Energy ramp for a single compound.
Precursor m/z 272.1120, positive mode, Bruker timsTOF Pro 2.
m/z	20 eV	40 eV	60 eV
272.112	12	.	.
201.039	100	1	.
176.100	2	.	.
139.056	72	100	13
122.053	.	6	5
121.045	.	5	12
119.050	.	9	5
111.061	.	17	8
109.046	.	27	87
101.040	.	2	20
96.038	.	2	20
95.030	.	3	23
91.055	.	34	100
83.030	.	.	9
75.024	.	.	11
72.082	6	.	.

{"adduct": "[M+H]+", "fragments": "201.039 C9H10FO2S+, 121.045 C8H6F+, 109.046 C7H6F+, 96.038 C6H5F+, 95.030 C6H4F+", "formula": "C13H18FNO2S", "smiles": "C=C(C)CNC(C)c1ccc(S(C)(=O)=O)c(F)c1"}
